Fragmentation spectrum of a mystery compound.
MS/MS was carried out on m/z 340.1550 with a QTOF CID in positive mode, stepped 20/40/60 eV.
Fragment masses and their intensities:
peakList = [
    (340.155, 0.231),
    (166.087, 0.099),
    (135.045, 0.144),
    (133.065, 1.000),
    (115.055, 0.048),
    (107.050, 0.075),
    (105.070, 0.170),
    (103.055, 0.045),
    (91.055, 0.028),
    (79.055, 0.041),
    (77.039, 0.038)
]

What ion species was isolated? [M+H]+
Monoisotopic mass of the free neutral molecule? 339.1471
Q: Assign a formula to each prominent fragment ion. 166.087 C9H12NO2+; 135.045 C8H7O2+; 133.065 C9H9O+; 115.055 C9H7+; 107.050 C7H7O+; 105.070 C8H9+; 103.055 C8H7+; 79.055 C6H7+
The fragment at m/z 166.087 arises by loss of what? C11H10O2
Composition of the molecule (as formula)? C20H21NO4
Identify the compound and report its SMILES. CN(Cc1ccc(C(=O)O)cc1)C(=O)CC1OCCc2ccccc21
